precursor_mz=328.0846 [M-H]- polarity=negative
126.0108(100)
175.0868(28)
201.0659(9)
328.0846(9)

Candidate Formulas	C15H20FNO2S2 (-0.2 ppm), C8H17F5N3O3P (-2.7 ppm), C11H21Cl2N3O4 (+2.9 ppm), C17H16ClN3O2 (-3.7 ppm), C10H15F4N5OS (-4.5 ppm); 32 CHNOPSFCl formulas within 5 ppm
Formula	C17H16ClN3O2
Groups	lactam; urea; benzene ring; aryl chloride
Smiles	O=C(Nc1ccc(Cl)cc1)Nc1ccc(N2CCCC2=O)cc1
Name	1-(4-chlorophenyl)-3-[4-(2-oxopyrrolidin-1-yl)phenyl]urea
Instrument	Orbitrap ID-X
Collision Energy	NCE 15
